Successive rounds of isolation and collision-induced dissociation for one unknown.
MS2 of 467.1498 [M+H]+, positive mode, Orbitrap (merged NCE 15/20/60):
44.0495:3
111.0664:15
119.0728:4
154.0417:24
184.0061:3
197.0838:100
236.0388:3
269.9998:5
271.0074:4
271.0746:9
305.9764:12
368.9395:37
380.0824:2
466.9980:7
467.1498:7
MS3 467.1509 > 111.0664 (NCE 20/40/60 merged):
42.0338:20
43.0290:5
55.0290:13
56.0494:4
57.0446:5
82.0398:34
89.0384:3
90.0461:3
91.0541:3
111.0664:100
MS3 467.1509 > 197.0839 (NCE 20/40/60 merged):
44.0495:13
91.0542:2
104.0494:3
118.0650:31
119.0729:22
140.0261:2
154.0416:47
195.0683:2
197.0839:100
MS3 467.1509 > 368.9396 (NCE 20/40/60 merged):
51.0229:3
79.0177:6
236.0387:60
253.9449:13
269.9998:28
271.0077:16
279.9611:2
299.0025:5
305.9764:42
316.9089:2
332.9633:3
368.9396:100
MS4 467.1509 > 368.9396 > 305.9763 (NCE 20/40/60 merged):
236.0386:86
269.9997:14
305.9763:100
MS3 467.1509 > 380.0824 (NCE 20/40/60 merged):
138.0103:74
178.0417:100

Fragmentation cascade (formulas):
C21H28ClN4O4S+ -(C11H14N2O4S)-> C10H14ClN2+
C21H28ClN4O4S+ -(C4H9NO)-> C17H19ClN3O3S+
Q: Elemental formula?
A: C21H27ClN4O4S
Q: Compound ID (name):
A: 4-({5-[4-(3-CHLOROPHENYL)PIPERAZINE-1-CARBONYL]-2,4-DIMETHYL-1H-PYRROL-3-YL}SULFONYL)MORPHOLINE
Q: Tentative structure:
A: Cc1[nH]c(C(=O)N2CCN(c3cccc(Cl)c3)CC2)c(C)c1S(=O)(=O)N1CCOCC1
